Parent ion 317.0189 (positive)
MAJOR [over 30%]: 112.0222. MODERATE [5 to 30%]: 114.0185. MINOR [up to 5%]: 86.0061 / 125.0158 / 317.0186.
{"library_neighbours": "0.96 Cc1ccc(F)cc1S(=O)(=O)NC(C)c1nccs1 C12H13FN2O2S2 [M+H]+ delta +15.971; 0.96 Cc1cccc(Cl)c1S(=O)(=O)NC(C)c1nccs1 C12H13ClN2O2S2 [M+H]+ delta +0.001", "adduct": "[M+H]+", "candidate_formulas": "C12H13ClN2O2S2 (+2.9 ppm), C12H8Cl2F2N4 (+7.0 ppm), C12H10ClFN2O3S (+10.0 ppm); 99 CHNOPSFCl formulas within 10 ppm", "formula": "C12H13ClN2O2S2", "smiles": "c1cc(Cl)cc(S(=O)(=O)NC(C)c2nccs2)c1C", "instrument": "Bruker timsTOF Pro 2", "collision_energy": "20/40/60 eV combined", "ccs": "167.3"}
